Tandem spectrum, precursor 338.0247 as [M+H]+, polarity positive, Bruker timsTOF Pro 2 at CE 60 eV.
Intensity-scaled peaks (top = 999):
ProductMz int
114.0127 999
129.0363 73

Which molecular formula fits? C11H10F3N3O2S2. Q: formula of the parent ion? C11H11F3N3O2S2+. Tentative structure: c1(S(=O)(=O)Nc2n[nH]cc2SC)ccc(C(F)(F)F)cc1.
